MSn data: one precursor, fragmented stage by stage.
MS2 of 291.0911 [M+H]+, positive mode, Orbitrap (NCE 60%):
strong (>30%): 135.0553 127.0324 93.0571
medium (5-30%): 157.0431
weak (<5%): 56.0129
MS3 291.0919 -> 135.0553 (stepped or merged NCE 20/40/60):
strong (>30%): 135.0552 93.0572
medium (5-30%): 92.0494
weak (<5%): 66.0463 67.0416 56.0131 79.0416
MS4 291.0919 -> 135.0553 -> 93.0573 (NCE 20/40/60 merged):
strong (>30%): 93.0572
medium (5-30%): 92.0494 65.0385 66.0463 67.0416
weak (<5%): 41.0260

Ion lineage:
C13H15N4O2S+ -(C6H8N2OS)-> C7H7N2O+ -(CNO)-> C6H7N+
{"formula": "C13H14N4O2S", "smiles": "O=C(NCc1cccnc1)Nc1nc2c(s1)COCC2"}
